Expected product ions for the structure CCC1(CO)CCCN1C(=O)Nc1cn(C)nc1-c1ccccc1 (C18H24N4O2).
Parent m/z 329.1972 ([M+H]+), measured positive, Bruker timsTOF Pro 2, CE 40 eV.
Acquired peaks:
71.050	2	C4H7O+
95.086	21	C7H11+
106.066	2	C7H8N+
112.113	18	C7H14N+
113.097	8	C7H13O+
130.124	7	C7H16NO+
133.077	9	C8H9N2+
159.056	4
174.104	7	C10H12N3+
182.072	31	C11H8N3+
200.083	100	C11H10N3O+
Ion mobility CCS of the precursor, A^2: 178.8
